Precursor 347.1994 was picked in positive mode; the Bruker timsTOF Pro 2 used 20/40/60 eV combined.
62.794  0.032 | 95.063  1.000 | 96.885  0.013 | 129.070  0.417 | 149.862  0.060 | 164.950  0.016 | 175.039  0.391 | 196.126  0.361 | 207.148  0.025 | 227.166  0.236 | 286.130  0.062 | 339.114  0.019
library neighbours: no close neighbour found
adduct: [M+H]+
formula: C17H23FN6O
smiles: CN(CC1CC(F)CN1Cc1ccnn1C)C(=O)Nc1cccnc1
